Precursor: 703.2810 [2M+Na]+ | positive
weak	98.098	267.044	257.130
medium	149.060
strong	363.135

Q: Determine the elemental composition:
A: C16H24N2O4S
Q: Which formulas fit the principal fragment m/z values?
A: 363.135 C16H24N2NaO4S+, 149.060 C9H9O2+
Q: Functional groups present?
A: amide, methoxy, sulfonamide, benzene ring, piperidine
Q: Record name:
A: N-[1-(ethanesulfonyl)piperidin-4-yl]-3-methoxy-4-methylbenzamide
Q: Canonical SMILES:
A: CCS(=O)(=O)N1CCC(NC(=O)c2ccc(C)c(OC)c2)CC1
Q: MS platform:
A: Bruker timsTOF Pro 2
Q: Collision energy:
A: 60 eV
Q: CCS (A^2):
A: 256.5
